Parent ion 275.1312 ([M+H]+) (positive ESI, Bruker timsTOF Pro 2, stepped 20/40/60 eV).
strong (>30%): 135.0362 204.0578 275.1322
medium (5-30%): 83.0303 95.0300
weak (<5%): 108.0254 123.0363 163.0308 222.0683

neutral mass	274.1230
formula	C14H15FN4O
precursor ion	C14H16FN4O+
fragments	204.0578 C10H7FN3O+; 95.0300 C6H4F+
rdbe	9
smiles	Cc1nc(C(=O)N2CCCC2)nn1-c1ccc(F)cc1
